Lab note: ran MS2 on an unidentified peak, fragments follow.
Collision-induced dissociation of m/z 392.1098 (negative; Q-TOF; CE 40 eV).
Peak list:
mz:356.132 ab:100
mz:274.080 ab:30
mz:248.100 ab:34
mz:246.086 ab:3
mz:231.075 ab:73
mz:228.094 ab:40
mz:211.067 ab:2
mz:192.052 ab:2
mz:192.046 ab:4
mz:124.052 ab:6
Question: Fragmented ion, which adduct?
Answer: [M+Cl]-
Question: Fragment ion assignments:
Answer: 356.132 C18H16F2N5O-; 248.100 C13H12F2N3-; 228.094 C13H11FN3-; 124.052 C5H6N3O-
Question: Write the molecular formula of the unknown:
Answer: C18H17F2N5O
Question: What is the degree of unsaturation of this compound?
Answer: 12
Question: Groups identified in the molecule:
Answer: amide; benzene ring; imidazole; pyrazole; aryl fluoride
Question: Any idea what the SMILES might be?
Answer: O=C(Cn1cccn1)NC1CCc2nc(-c3ccc(F)cc3F)cn2C1
